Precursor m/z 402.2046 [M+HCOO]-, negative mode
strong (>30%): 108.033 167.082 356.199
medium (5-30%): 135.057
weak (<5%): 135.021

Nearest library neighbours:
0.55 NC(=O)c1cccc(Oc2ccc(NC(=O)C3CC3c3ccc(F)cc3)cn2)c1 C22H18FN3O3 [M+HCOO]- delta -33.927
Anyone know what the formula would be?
C20H27N3O3
Enter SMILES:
COCCn1cc(NC(=O)NC(CC(C)C)c2ccccc2)ccc1=O
Name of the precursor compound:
3-[1-(2-methoxyethyl)-6-oxo-1,6-dihydropyridin-3-yl]-1-(3-methyl-1-phenylbutyl)urea
Which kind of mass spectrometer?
Bruker timsTOF Pro 2
CE:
20/40/60 eV combined
Collision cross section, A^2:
207.3
